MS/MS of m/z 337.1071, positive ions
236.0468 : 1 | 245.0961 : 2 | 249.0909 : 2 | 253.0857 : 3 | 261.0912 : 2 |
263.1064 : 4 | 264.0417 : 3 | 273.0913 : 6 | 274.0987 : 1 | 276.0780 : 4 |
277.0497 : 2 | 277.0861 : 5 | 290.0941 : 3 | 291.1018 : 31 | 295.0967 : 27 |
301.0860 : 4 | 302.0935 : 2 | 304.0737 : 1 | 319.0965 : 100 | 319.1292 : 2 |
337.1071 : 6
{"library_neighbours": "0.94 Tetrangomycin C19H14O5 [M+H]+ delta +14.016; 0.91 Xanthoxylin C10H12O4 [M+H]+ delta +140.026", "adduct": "[M+H]+", "formula": "C20H16O5", "class": "Phenylpropanoids and polyketides > Angucyclines", "np_class": "Polyketides > Polycyclic aromatic polyketides > Angucyclines", "smiles": "COc1cccc2c1C(=O)c1ccc3c(c1C2=O)C(=O)CC(C)(O)C3", "name": "8-O-methyltetrangomycin", "instrument": "Orbitrap ID-X", "collision_energy": "30% (normalized)"}
